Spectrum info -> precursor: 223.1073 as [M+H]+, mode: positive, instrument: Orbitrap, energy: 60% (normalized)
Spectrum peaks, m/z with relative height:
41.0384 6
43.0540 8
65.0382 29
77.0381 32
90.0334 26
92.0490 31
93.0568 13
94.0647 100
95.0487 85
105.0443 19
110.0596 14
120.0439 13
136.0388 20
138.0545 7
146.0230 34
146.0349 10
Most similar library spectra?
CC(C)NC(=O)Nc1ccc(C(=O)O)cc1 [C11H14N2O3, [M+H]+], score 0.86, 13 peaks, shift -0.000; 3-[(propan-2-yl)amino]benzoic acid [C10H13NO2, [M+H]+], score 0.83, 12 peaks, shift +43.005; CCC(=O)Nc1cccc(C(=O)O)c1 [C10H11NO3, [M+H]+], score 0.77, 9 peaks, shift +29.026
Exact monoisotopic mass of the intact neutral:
222.1004
Neutral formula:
C11H14N2O3
Q: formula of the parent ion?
C11H15N2O3+
Marker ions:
77.0381 = phenyl
Can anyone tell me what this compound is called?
3-{[(propan-2-yl)carbamoyl]amino}benzoic acid
Molecular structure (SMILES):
CC(C)NC(=O)Nc1cccc(C(=O)O)c1
